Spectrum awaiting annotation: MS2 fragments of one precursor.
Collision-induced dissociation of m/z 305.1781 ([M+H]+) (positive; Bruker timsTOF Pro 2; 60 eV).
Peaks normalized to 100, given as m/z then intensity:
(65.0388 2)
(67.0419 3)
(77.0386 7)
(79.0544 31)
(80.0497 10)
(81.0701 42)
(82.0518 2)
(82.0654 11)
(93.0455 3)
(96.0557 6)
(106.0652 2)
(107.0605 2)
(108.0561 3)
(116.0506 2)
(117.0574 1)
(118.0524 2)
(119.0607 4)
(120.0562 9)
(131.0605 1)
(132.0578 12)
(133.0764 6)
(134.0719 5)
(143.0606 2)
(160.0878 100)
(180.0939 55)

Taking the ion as [M+H]+, the neutral mass is 305.1781 - 1.0073 = 304.1708 Da.
Against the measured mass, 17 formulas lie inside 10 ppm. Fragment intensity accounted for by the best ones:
C13H22F2N4O2 -0.9 ppm, 95%
C16H21FN4O +2.9 ppm, 100%
C16H24N4S -4.4 ppm, 100%
C19H20N4 +6.7 ppm, 96%
Fragment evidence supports C16H21FN4O and C16H24N4S equally; accepted formula C16H21FN4O at +2.9 ppm with RDBE 8.
So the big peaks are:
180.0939 C9H11FN3+, loss of C7H11NO
133.0764 C8H9N2+, loss of C8H13FN2O
119.0607 C7H7N2+, loss of C9H15FN2O
96.0557 C4H6N3+, loss of C12H16FNO
82.0654 C5H8N+, loss of C11H14FN3O
81.0701 C6H9+, loss of C10H13FN4O
80.0497 C5H6N+, loss of C11H16FN3O
79.0544 C6H7+, loss of C10H15FN4O
77.0386 C6H5+, loss of C10H17FN4O
Pieces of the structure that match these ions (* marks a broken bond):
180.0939 *CC1CC(F)CN1c1cccnn1
96.0557 *N(*)c1cccnn1
81.0701 *C1CC=CCC1
79.0544 *C1CC=CCC1
Final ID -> O=C(NCC1CC(F)CN1c1cccnn1)C1CC=CCC1 | C16H21FN4O
The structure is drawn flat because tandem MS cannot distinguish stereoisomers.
